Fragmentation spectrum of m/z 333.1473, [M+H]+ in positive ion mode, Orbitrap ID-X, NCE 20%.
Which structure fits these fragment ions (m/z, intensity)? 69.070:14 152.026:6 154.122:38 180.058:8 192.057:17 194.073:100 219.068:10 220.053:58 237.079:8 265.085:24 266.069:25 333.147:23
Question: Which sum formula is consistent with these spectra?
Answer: C17H21ClN4O
Question: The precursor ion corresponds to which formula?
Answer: C17H22ClN4O+
Question: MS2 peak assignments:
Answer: 265.085 C12H14ClN4O+; 69.070 C5H9+
Question: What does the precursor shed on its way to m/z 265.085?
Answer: C5H8
Question: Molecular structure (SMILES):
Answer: CCCc1c(C(=O)NC2CCCC2)nnn1-c1ccc(Cl)cc1
